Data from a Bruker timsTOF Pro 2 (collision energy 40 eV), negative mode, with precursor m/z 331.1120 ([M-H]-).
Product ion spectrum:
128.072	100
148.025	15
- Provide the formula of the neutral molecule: C17H20N2O3S
- In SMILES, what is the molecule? CC1(C(=O)O)CCN(C(=O)CCCc2nc3ccccc3s2)C1
